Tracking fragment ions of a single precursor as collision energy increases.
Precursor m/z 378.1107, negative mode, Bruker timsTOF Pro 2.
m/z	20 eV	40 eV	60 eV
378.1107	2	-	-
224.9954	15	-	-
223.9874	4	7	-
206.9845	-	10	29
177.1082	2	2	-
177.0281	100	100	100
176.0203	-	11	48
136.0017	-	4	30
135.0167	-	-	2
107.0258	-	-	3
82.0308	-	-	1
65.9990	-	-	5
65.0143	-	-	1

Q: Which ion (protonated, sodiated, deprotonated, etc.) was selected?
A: [M-H]-
Q: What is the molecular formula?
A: C15H20F3N3O3S
Q: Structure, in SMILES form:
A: CC(C(=O)NC1CCCCC1)S(=O)Cc1nc(O)cc(C(F)(F)F)n1
Q: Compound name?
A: N-cyclohexyl-2-{[4-hydroxy-6-(trifluoromethyl)pyrimidin-2-yl]methanesulfinyl}propanamide
